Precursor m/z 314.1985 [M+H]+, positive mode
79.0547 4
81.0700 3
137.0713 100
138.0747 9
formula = C17H23N5O
fragments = 137.0713 C7H9N2O+
name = 1-[(pyridin-2-yl)methyl]-4-(1,3,5-trimethyl-1H-pyrazole-4-carbonyl)piperazine
smiles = Cc1nn(C)c(C)c1C(=O)N1CCN(Cc2ccccn2)CC1
instrument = Bruker timsTOF Pro 2
collision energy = 60 eV
ccs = 178.7
